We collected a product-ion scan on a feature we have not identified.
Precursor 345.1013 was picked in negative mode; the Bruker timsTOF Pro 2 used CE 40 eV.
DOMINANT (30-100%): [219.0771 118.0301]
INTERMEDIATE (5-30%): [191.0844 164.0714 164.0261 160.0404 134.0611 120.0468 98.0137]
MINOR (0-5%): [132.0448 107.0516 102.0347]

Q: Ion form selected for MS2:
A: [M-H]-
Q: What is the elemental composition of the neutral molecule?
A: C18H19ClN2O3
Q: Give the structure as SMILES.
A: COc1ccc(CNC(=O)CNC(=O)c2ccc(C)cc2Cl)cc1
